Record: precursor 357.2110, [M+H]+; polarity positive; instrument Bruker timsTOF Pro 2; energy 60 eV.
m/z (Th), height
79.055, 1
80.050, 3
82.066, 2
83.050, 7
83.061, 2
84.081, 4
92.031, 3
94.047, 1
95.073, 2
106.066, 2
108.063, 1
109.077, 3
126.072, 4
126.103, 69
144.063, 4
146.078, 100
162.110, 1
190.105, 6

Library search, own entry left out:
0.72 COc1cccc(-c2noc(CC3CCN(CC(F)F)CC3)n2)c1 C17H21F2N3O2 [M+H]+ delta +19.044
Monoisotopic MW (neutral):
356.2024
MolecularFormula:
C17H26F2N4O2
Which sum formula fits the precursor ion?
C17H27F2N4O2+
Which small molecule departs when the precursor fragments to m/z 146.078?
C10H17N3O2
2D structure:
CC(=O)N1CCCC(c2noc(CC3CCN(CC(F)F)CC3)n2)C1
